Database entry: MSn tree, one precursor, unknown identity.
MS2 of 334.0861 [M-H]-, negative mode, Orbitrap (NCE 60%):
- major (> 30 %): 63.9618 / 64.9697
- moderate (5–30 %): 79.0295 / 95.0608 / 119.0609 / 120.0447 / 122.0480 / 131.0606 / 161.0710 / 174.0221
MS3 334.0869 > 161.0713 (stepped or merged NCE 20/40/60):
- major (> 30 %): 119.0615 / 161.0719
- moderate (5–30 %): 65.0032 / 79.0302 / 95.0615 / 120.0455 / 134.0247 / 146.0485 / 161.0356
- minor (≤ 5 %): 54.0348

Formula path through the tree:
C15H16N3O4S- -(C6H7NO3S)-> C9H9N2O-
Question: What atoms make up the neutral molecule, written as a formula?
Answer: C15H17N3O4S
Question: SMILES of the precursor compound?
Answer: c1cc(-c2n[nH]c(C)c2C)oc1S(=O)(=O)NCc1ccc(C)o1
Question: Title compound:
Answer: 5-(3,4-DIMETHYL-1H-PYRAZOL-5-YL)-N-[(5-METHYLFURAN-2-YL)METHYL]FURAN-2-SULFONAMIDE
